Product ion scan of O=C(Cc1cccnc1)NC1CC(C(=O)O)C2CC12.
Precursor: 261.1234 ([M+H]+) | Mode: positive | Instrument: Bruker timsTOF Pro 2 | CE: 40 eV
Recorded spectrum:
m/z 137.0715 901 / 120.0446 1000 / 96.0810 104 / 93.0573 708 / 92.0497 378 / 81.0700 160 / 79.0543 730 / 77.0385 303
Collision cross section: 166.4
